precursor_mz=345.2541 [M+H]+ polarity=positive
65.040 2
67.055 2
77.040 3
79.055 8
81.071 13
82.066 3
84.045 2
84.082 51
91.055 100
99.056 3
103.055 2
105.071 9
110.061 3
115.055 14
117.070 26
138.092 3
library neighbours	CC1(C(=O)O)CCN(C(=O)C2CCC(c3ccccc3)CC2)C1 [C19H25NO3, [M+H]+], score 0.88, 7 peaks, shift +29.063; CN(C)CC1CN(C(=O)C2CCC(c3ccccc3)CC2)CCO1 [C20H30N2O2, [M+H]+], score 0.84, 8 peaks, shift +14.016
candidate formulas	C21H32N2O2 (+1.3 ppm), C19H37O3P (-3.5 ppm), C16H32F4N2O (+5.1 ppm); 14 CHNOPSFCl formulas within 10 ppm
formula	C21H32N2O2
fragments	117.070 C9H9+, 91.055 C7H7+, 84.082 C5H10N+
smiles	COCCC(=O)N1CCC(NC2CCC(C)(c3ccccc3)C2)CC1
name	3-methoxy-1-{4-[(3-methyl-3-phenylcyclopentyl)amino]piperidin-1-yl}propan-1-one
instrument	Bruker timsTOF Pro 2
collision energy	60 eV
ccs	184.6
